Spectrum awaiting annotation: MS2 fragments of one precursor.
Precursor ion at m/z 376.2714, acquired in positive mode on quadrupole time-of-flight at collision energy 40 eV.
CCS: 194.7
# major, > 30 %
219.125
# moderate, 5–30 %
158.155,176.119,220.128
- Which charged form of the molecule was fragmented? [M+H]+
- Product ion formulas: 219.125 C11H15N4O+; 176.119 C10H14N3+; 158.155 C9H20NO+
- Product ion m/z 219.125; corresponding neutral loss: C9H19NO
- Which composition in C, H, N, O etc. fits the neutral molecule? C20H33N5O2
- Annotation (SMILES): Cc1cc(CNC(=O)N2CCCC(CO)(C(C)C)C2)nc(N2CCCC2)n1
